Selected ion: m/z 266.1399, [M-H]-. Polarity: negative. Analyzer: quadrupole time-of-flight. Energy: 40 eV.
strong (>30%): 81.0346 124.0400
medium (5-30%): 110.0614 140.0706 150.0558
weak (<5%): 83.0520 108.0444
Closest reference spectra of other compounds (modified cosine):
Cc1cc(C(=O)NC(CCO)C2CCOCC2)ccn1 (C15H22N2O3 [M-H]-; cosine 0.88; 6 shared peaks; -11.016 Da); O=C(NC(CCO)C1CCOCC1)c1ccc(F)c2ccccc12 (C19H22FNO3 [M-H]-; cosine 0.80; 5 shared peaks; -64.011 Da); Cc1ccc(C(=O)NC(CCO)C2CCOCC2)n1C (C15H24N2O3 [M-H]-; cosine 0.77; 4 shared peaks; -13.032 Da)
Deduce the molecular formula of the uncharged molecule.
C14H21NO4
Major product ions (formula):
124.0400 C6H6NO2-, 110.0614 C6H8NO-, 81.0346 C5H5O-
What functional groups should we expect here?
amide; alcohol; furan
SMILES:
Cc1occc1C(=O)NC(CCO)C1CCOCC1
Compound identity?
N-[3-hydroxy-1-(oxan-4-yl)propyl]-2-methylfuran-3-carboxamide
